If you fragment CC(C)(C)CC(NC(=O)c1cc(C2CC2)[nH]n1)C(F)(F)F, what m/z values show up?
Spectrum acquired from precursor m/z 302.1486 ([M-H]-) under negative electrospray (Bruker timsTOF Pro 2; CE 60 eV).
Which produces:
65.014  25, 68.996  96, 89.015  406, 101.015  36, 104.050  41, 107.062  70, 116.025  63, 117.009  40, 131.048  90, 132.056  1000, 136.030  26, 144.020  330, 151.018  24, 164.027  568, 177.034  22
Ion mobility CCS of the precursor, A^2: 173.4
